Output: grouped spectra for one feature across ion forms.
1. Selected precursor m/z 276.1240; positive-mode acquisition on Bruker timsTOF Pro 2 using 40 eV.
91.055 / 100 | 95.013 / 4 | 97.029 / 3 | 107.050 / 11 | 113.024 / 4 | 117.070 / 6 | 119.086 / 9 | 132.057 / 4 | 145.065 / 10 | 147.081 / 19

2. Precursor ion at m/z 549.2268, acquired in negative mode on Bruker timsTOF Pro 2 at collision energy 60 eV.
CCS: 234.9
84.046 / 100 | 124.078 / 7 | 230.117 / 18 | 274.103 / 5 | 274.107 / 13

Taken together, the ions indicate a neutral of 275.1167 from 276.1240 as [M+H]+, 275.1170 from 549.2268 as [2M-H]-.
Q: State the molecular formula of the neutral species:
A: C15H17NO4
Q: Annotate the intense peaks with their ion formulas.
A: from the [2M-H]- precursor, 274.107 C15H16NO4-, 230.117 C14H16NO2-, 124.078 C7H10NO-, 84.046 C4H6NO-
Q: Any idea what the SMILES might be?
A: C1Oc2ccccc2C1C(C)NC(=O)C1(C(=O)O)CC1
